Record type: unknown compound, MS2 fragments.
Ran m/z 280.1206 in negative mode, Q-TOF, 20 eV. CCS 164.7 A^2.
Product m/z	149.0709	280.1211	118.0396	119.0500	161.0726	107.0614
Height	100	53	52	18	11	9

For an [M-H]- ion, the uncharged species has mass 280.1206 + 1.0073 = 281.1279 Da.
Within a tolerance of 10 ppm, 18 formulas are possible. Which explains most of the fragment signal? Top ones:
C15H15N5O +0.8 ppm, 100%
C12H16FN5O2 -3.3 ppm, 100%
C13H20N3O2P -5.1 ppm, 100%
C14H20ClN3O -5.7 ppm, 100%
Coverage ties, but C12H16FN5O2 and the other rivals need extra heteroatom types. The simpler C15H15N5O is right (+0.8 ppm; RDBE 11).
Fragment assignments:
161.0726 C9H9N2O-, loss of C6H5N3
149.0709 C8H9N2O-, loss of C7H5N3
118.0396 C6H4N3-, loss of C9H10N2O
107.0614 C6H7N2-, loss of C9H7N3O
The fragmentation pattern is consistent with N#Cc1cccnc1NCCC(=O)NCc1ccccn1, formula C15H15N5O.
